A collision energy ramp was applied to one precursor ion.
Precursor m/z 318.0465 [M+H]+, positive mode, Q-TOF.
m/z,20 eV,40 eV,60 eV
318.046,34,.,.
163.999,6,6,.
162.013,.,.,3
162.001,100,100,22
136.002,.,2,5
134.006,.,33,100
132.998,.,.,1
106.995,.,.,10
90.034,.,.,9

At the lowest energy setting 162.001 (C8H4NOS+) is the base peak; at the highest, 134.006 (C7H4NS+) is.
Fragments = 162.001 C8H4NOS+, 134.006 C7H4NS+
Formula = C15H12ClN3OS
Smiles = CN(Cc1cc(Cl)ccn1)C(=O)c1ccc2ncsc2c1
